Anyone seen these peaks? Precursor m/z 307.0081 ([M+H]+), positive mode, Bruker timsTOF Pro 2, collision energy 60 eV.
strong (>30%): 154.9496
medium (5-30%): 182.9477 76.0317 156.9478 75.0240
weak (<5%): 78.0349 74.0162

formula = C13H11BrN2O2
smiles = COc1cccnc1NC(=O)c1ccccc1Br
